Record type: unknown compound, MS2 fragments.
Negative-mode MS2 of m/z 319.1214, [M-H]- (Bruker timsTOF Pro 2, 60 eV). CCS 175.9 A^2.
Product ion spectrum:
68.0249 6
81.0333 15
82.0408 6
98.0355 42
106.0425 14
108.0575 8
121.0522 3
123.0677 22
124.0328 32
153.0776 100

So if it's [M-H]-, the molecule itself is 319.1214 + 1.0073 = 320.1287 Da.
51 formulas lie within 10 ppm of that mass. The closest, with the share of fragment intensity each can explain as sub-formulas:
C15H17FN4O3 +0.6 ppm, 100%
C11H16N10S +2.1 ppm, 100%
C18H16N4O2 +4.2 ppm, 100%
C14H21FO7 +4.8 ppm, 100%
While C15H17FN4O3 and C11H16N10S explain an equal share of the peaks, the assignment goes to C15H17FN4O3 (+0.6 ppm, RDBE 9).
My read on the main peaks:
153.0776 C6H9N4O-, loss of C9H7FO2
123.0677 C5H7N4-, loss of C10H9FO3
98.0355 C3H4N3O-, loss of C12H12FNO2
82.0408 C3H4N3-, loss of C12H12FNO3
81.0333 C5H5O-, loss of C10H11FN4O2
68.0249 C2H2N3-, loss of C13H14FNO3
Substructures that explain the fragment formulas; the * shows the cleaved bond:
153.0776 *NC1CCOC1c1ncn[nH]1
98.0355 *OC(*)c1ncn[nH]1
82.0408 *C(*)c1ncn[nH]1
68.0249 *c1ncn[nH]1
Note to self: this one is COc1ccc(F)cc1CC(=O)NC1CCOC1c1ncn[nH]1, C15H17FN4O3.
